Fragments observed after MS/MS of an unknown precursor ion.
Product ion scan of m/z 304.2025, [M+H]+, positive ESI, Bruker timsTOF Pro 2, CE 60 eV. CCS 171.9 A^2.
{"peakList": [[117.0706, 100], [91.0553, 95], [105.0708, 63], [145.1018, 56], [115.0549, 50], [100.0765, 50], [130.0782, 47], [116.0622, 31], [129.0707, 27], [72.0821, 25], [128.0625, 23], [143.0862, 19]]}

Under [M+H]+, neutral M equals 304.2025 - 1.0073 = 303.1952 Da.
Candidates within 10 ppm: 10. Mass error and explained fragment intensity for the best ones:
C17H25N3O2 +1.8 ppm, 96%
C14H26FN3O3 -2.0 ppm, 42%
C10H22FN9O +6.9 ppm, 65%
C15H24F3N3 +9.9 ppm, 44%
Fragments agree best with C17H25N3O2, which has 7 rings plus double bonds and a +1.8 ppm error.
Diagnostic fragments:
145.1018 C11H13+, loss of C6H13N3O2
130.0782 C10H10+, loss of C7H16N3O2
117.0706 C9H9+, loss of C8H17N3O2
115.0549 C9H7+, loss of C8H19N3O2
105.0708 C8H9+, loss of C9H17N3O2
100.0765 C5H10NO+, loss of C12H16N2O
91.0553 C7H7+, loss of C10H19N3O2; benzyl/tropylium
The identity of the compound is CC(C)(CNC(=O)NC1CCCCc2ccccc21)C(N)=O, formula C17H25N3O2.
